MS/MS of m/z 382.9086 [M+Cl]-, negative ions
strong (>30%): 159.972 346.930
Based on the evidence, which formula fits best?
C13H8Cl4N2O
Assign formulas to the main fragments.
159.972 C6H4Cl2N-
Which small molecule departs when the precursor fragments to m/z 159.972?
C7H4Cl3NO
Which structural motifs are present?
urea, benzene ring, aryl chloride
Chemical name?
1,3-bis(3,5-dichlorophenyl)urea
What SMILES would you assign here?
O=C(Nc1cc(Cl)cc(Cl)c1)Nc1cc(Cl)cc(Cl)c1
MS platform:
Orbitrap ID-X
Which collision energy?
stepped or merged NCE 15/20/60
